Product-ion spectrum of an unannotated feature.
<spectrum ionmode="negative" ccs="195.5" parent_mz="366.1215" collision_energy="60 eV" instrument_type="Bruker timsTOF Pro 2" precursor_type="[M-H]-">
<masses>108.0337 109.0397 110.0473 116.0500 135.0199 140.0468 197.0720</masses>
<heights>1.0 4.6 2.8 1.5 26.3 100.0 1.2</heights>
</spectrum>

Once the [M-H]- adduct is accounted for, M = 366.1215 + 1.0073 = 367.1288 Da.
90 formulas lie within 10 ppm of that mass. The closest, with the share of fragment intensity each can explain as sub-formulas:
C15H18FN5O5 -1.1 ppm, 100%
C18H17N5O4 +2.0 ppm, 100%
C16H22N3O5P -2.5 ppm, 100%
Result: C18H17N5O4 (+2.0 ppm, RDBE 13). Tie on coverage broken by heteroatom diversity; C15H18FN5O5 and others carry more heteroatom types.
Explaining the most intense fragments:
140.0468 C5H6N3O2-, loss of C13H10N2O2
135.0199 C6H3N2O2-, loss of C12H13N3O2
109.0397 C5H5N2O-, loss of C13H11N3O3
Name: 4-[(3,5-dimethyl-4-nitro-1H-pyrazol-1-yl)methyl]-N-(3-hydroxypyridin-2-yl)benzamide; Formula: C18H17N5O4; SMILES: C(=O)(Nc1ncccc1O)c1ccc(Cn2nc(C)c([N+](=O)[O-])c2C)cc1
